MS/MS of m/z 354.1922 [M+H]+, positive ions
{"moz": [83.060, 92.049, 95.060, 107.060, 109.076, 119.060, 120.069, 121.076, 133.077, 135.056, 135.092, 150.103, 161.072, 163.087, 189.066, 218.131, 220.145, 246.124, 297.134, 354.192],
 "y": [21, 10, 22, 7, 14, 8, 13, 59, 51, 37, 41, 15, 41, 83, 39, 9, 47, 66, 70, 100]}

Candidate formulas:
C15H28FNO7 (-0.2 ppm), C19H23N5O2 (-0.7 ppm), C10H25FN9O2P (-1.0 ppm), C14H23F4N5O (+3.0 ppm), C16H26F3NO4 (+10.0 ppm); 31 CHNOPSFCl formulas within 10 ppm
What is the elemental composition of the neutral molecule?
C19H23N5O2
Double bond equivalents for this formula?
11
Suggested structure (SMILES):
Cc1ncccc1NC(=O)C1CCC(=O)N(C2CC2)C1c1nccn1C
Compound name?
(2S,3S)-1-cyclopropyl-2-(1-methyl-1H-imidazol-2-yl)-N-(2-methylpyridin-3-yl)-6-oxopiperidine-3-carboxamide
Which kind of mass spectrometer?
Bruker timsTOF Pro 2
Energy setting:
stepped 20/40/60 eV
CCS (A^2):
187.1
